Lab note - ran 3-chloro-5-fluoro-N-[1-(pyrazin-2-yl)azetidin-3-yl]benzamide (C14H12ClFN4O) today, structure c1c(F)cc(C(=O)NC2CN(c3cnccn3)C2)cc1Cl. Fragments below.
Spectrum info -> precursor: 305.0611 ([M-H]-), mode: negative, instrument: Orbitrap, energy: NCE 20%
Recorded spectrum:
41.9980 10 CNO-
94.0405 6 C4H4N3-
128.9907 10 C6H3ClF-
171.9965 8
175.0616 3 C8H7N4O-
198.0120 47
275.0510 4 C13H9ClFN4-
305.0604 100 C14H11ClFN4O-
